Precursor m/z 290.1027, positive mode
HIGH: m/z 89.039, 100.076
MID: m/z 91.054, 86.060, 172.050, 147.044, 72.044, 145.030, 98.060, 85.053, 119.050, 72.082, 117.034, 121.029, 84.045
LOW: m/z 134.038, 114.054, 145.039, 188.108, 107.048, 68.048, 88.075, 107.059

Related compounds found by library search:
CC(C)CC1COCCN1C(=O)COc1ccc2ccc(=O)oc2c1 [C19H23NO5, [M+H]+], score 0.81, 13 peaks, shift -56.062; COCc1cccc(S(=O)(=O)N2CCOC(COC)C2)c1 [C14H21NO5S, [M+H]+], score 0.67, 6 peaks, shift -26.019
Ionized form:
[M+H]+
State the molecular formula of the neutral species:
C15H15NO5
Proposed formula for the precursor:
C15H16NO5+
Which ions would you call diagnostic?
100.076 = methylene-morpholinium
Give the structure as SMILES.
O=C(COc1ccc2ccc(=O)oc2c1)N1CCOCC1
MS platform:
Bruker timsTOF Pro 2
Which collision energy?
60 eV
CCS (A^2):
170.9
